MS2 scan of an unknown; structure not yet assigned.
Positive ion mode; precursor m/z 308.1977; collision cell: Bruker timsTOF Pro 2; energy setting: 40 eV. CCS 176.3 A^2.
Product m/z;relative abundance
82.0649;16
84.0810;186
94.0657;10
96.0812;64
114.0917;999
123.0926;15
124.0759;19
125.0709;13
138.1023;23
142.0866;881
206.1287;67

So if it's [M+H]+, the molecule itself is 308.1977 - 1.0073 = 307.1904 Da.
14 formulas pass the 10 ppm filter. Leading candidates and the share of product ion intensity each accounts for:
C9H25N9OS +0.5 ppm, 97%
C14H30NO4P -2.7 ppm, 99%
C16H25N3O3 +2.7 ppm, 100%
C10H26N7O2P +6.1 ppm, 100%
C9H22FN9O2 +7.7 ppm, 100%
Result: C16H25N3O3 (+2.7 ppm, RDBE 6). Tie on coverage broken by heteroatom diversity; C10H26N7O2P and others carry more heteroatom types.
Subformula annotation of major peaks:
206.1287 C11H16N3O+, loss of C5H10O2
142.0866 C7H12NO2+, loss of C9H14N2O
114.0917 C6H12NO+, loss of C10H14N2O2
96.0812 C6H10N+, loss of C10H16N2O3
84.0810 C5H10N+, loss of C11H16N2O3
For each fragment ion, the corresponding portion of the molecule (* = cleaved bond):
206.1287 *C1(C)CCCN1Cc1noc(C2CC2)n1
142.0866 *CN1CCCC1(C)C(=O)O*
114.0917 *C(=O)C1(C)CCCN1*
96.0812 *CN1CCCC1(*)C
Structure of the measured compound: tert-butyl 1-[(5-cyclopropyl-1,2,4-oxadiazol-3-yl)methyl]-2-methylpyrrolidine-2-carboxylate, C16H25N3O3, CC(C)(C)OC(=O)C1(C)CCCN1Cc1noc(C2CC2)n1.
